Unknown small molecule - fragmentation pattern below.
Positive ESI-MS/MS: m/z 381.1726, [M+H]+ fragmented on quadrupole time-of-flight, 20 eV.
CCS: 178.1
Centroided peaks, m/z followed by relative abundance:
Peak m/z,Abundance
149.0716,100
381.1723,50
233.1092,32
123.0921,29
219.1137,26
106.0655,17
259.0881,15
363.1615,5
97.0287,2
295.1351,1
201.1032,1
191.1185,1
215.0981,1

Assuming [M+H]+, what neutral mass results? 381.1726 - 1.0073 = 380.1653 Da.
96 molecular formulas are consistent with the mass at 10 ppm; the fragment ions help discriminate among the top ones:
C22H25N2O2P -0.1 ppm, 100%
C21H21FN4O2 +1.2 ppm, 100%
C11H19F3N10O2 +2.3 ppm, 100%
C13H20N10O4 -4.1 ppm, 100%
Explained-intensity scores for C21H21FN4O2 and C13H20N10O4 are indistinguishable; the molecular formula is C21H21FN4O2 (+1.2 ppm, RDBE 13).
Explaining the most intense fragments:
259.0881 C14H12FN2O2+, loss of C7H10N2
233.1092 C13H14FN2O+, loss of C8H8N2O
219.1137 C12H15N2O2+, loss of C9H7FN2
123.0921 C7H11N2+, loss of C14H11FN2O2
106.0655 C7H8N+, loss of C14H14FN3O2
Fragments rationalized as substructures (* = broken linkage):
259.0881 *C(=O)C1CCOC1c1cnn(-c2ccccc2F)c1
233.1092 *C1CCOC1c1cnn(-c2ccccc2F)c1
219.1137 *C1OCCC1C(=O)NC(C)c1ccccn1
123.0921 *NC(C)c1ccccn1
Solution: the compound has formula C21H21FN4O2 and SMILES c1nn(-c2ccccc2F)cc1C1OCCC1C(=O)NC(C)c1ccccn1.
